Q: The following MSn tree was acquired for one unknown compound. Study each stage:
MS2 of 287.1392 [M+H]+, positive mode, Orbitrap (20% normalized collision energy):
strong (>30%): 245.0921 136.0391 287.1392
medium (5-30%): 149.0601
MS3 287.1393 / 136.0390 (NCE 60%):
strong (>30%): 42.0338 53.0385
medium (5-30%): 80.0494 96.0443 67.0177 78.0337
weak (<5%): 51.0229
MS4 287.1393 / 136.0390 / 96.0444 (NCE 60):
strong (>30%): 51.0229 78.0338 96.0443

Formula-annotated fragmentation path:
C16H19N2O3+, minus C9H13NO gives C7H6NO2+, minus C2O gives C5H6NO+
Formula	C16H18N2O3
Smiles	CC(C)Oc1ccccc1NC(=O)c1ccn(C)c(=O)c1
